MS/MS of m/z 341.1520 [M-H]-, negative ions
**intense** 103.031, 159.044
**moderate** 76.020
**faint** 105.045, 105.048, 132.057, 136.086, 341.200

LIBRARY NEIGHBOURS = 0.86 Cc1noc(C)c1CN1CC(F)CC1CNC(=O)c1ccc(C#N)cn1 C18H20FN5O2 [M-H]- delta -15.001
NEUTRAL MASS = 342.1604
FORMULA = C17H19FN6O
RDBE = 11
SMILES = n1ccn(C)c1CN1CC(F)CC1CNC(=O)c1ccc(C#N)cn1
INSTRUMENT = Bruker timsTOF Pro 2
COLLISION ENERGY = 40 eV
CCS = 182.1
